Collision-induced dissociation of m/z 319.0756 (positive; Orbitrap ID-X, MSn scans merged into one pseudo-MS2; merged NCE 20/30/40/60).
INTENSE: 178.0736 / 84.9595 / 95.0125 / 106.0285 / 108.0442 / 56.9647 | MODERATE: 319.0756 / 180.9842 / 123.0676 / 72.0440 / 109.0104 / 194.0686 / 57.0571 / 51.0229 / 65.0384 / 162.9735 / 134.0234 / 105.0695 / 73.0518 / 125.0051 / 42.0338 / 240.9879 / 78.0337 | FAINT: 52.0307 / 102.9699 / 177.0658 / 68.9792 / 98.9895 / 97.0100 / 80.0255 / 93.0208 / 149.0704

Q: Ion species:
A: [M+H]+
Q: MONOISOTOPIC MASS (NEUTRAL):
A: 318.0674
Q: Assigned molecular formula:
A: C15H14N2O4S
Q: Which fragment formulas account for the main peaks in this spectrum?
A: 134.0234 C7H4NO2+, 108.0442 C6H6NO+, 106.0285 C6H4NO+
Q: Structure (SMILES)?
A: CN(c1ccccc1)S(=O)(=O)c1ccc2c(c1)oc(=O)n2C
